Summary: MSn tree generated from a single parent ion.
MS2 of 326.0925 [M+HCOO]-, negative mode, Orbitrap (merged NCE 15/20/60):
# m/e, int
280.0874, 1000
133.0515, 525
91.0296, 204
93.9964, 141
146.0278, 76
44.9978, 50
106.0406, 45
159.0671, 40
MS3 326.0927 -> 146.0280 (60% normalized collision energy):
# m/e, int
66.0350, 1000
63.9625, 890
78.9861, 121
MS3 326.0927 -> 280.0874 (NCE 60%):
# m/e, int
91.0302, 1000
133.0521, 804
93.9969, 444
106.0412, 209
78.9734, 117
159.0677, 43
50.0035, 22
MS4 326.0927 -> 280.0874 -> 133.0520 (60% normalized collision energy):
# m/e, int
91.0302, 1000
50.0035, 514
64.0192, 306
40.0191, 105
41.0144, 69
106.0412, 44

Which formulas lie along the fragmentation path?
C12H16N5O4S- -(C7H8N4O2)-> C5H8NO2S-
C12H16N5O4S- -(CH2O2)-> C11H14N5O2S- -(C5H9NO2S)-> C6H5N4-
Q: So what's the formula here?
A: C11H15N5O2S
Q: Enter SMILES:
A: CS(=O)(=O)NC1CC(Nc2ncnc3[nH]ccc23)C1
